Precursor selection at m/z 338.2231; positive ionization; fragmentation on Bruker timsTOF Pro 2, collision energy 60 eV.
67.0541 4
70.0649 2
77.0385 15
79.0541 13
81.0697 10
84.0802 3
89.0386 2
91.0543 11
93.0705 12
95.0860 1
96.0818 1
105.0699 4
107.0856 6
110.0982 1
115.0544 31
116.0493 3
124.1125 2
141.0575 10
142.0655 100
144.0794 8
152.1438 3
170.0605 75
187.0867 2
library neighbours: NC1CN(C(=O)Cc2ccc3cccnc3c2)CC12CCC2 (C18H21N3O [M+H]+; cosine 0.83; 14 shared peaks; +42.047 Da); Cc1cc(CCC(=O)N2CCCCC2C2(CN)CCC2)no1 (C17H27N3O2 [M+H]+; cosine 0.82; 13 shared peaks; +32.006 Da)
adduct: [M+H]+
formula: C21H27N3O
diagnostic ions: 91.0543 = benzyl/tropylium, 77.0385 = phenyl
smiles: NCC1(C2CCCCN2C(=O)Cc2ccc3cnccc3c2)CCC1
name: 1-{2-[1-(aminomethyl)cyclobutyl]piperidin-1-yl}-2-(isoquinolin-6-yl)ethan-1-one
